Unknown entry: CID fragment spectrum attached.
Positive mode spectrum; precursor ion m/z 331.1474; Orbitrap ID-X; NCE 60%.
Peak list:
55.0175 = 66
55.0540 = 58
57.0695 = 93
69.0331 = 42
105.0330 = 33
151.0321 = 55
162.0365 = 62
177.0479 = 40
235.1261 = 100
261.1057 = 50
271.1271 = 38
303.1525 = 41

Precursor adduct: [M+H-H2O]+
Assigned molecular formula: C18H24N2O3S
Identify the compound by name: 5-[(6-tert-butyl-3-cyano-4,5,6,7-tetrahydro-1-benzothiophen-2-yl)amino]-5-oxopentanoic acid
Please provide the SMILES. CC(C)(C)C1CCc2c(sc(NC(=O)CCCC(=O)O)c2C#N)C1
